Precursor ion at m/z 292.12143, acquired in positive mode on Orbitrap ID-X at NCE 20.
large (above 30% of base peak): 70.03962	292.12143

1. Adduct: [M+H]+
2. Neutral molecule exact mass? 291.1138
3. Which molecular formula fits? C15H18ClN3O
4. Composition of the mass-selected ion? C15H19ClN3O+
5. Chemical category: Phenylpropanoids and polyketides / Cinnamyl alcohols
6. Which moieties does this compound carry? alcohol; benzene ring; aryl chloride
7. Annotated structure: CC(C)(C)C(O)C(=Cc1ccc(Cl)cc1)n1cncn1
8. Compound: Uniconazole
